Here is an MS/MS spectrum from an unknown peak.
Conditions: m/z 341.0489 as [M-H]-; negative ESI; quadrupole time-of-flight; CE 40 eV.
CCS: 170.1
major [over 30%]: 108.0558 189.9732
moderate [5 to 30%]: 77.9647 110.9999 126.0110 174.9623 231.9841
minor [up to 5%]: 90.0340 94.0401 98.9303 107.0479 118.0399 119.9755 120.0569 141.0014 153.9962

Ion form [M-H]-; neutral M computed as 341.0489 + 1.0073 = 342.0562.
Filtering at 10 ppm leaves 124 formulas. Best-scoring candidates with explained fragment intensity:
C10H16ClFN4O4S -0.9 ppm, 100%
C13H15ClN4O3S +2.4 ppm, 100%
C12H20Cl2N2O3S -2.9 ppm, 100%
Fragment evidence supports C13H15ClN4O3S and C12H20Cl2N2O3S equally; accepted formula C13H15ClN4O3S at +2.4 ppm with RDBE 8.
Interpreting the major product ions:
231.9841 C8H7ClNO3S-, loss of C5H7N3
189.9732 C6H5ClNO2S-, loss of C7H9N3O
174.9623 C6H4ClO2S-, loss of C7H10N4O
110.9999 C6H4Cl-, loss of C7H10N4O3S
108.0558 C5H6N3-, loss of C8H8ClNO3S
77.9647 NO2S-, loss of C13H14ClN3O
Matched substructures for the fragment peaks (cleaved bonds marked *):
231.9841 *OC(*)CNS(=O)(=O)c1ccccc1Cl
189.9732 *NS(=O)(=O)c1ccccc1Cl
174.9623 *S(=O)(=O)c1ccccc1Cl
110.9999 *c1ccccc1Cl
The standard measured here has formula C13H15ClN4O3S and structure c1(S(=O)(=O)NCC2CCC(c3ncn[nH]3)O2)ccccc1Cl.
